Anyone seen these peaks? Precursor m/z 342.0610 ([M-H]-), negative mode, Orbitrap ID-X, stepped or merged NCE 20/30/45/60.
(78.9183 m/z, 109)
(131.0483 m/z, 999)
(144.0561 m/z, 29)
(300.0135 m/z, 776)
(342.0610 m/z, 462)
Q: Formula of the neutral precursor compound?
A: C17H18BrN3
Q: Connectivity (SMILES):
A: c1(CNc2nc3ccccc3n2C(C)C)ccc(Br)cc1
Q: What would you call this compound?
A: N-[(4-BROMOPHENYL)METHYL]-1-(PROPAN-2-YL)-1H-1,3-BENZODIAZOL-2-AMINE
